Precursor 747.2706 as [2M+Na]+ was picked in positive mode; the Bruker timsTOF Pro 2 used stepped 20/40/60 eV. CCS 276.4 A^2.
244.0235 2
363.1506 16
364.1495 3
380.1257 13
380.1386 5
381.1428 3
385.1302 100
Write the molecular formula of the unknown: C17H22N4O3S
